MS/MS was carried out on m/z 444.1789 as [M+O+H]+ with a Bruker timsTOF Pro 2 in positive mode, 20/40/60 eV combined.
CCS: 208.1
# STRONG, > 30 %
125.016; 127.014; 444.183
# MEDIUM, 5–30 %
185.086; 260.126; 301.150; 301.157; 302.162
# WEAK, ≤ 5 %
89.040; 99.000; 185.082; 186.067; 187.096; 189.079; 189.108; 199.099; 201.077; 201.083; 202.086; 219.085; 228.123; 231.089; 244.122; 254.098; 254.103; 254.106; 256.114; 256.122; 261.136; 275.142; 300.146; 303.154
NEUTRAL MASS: 427.1775
PRECURSOR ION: C22H27ClN5O3+
FRAGMENTS: 125.016 C7H6Cl+, 89.040 C7H5+
DIAGNOSTIC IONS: 125.016 = chlorobenzyl
FORMULA: C22H26ClN5O2
RDBE: 12
GROUPS: ester, tertiary amine, benzene ring, pyridine, piperazine, pyrazole, aryl chloride
SMILES: CCOC(=O)c1cnc2c(c(C)nn2C)c1N1CCN(Cc2ccc(Cl)cc2)CC1
